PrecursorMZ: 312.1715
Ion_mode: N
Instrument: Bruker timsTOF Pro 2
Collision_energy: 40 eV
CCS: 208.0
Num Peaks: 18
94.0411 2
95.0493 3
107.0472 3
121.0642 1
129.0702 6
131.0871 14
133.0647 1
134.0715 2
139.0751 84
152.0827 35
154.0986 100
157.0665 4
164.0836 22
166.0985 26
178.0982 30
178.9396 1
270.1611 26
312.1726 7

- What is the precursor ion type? [M-H]-
- Product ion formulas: 178.0982 C9H12N3O-, 154.0986 C7H12N3O-, 152.0827 C7H10N3O-
- Which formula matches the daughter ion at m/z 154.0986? C7H12N3O-
- Loss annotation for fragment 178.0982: C9H10O
- Top-ranked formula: C18H23N3O2
- Give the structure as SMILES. COCCc1cc(NC(=O)CC2CC2c2ccccc2)n(C)n1
